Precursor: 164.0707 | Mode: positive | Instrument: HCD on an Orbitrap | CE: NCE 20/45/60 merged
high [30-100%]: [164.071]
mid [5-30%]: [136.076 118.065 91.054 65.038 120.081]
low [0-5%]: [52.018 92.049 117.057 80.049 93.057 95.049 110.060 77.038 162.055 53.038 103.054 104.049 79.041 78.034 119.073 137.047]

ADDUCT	[M+H]+
NEUTRAL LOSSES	CO (carbon monoxide) to 136.076, CO2 (carbon dioxide) to 120.081, CH2O2 (formic acid (or H2O + CO)) to 118.065
FORMULA	C9H9NO2
SMILES	c1ncc(C(=O)O)cc1C1CC1
NAME	5-cyclopropylnicotinic acid
